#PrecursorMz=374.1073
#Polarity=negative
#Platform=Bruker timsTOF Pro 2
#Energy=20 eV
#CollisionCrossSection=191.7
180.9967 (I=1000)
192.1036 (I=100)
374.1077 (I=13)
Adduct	[M-H]-
Formula	C19H21NO5S
Fragments	192.1036 C11H14NO2-, 180.9967 C8H5O3S-
Name	2-methanesulfonyl-N-{3-[(oxolan-2-yl)methoxy]phenyl}benzamide
Smiles	CS(=O)(=O)c1ccccc1C(=O)Nc1cccc(OCC2CCCO2)c1
